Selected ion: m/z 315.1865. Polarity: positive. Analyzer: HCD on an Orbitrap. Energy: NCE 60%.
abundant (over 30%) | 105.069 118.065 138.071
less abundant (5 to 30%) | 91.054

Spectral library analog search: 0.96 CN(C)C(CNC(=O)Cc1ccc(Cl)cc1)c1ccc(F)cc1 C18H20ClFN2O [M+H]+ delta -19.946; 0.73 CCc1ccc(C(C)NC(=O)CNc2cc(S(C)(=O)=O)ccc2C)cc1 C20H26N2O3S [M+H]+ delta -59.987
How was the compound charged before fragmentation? [M+H]+
From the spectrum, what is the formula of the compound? C19H23FN2O
What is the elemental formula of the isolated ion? C19H24FN2O+
Identify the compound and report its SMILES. CN(C)C(CNC(=O)CCc1ccccc1)c1ccc(F)cc1
